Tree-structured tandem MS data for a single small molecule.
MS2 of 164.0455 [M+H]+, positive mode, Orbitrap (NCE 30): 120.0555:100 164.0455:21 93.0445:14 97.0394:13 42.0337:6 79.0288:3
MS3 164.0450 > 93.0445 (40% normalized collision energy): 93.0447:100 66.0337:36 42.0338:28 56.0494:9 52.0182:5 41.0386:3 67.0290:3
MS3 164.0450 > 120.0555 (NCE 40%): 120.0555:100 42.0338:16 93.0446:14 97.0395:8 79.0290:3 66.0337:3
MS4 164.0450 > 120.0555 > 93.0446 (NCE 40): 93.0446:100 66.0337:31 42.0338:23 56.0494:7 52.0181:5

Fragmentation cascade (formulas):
C7H6N3O2+ -(CO2)-> C6H6N3+ -(CHN)-> C5H5N2+
Empirical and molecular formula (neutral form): C7H5N3O2
Proposed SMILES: O=C(O)c1cnc2cccnn12
